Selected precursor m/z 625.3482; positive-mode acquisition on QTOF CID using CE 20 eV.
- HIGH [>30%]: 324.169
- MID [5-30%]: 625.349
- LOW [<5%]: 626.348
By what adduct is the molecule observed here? [2M+Na]+. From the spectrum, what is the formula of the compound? C17H23N3O2. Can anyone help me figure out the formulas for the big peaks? 324.169 C17H23N3NaO2+. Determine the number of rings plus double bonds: 8.
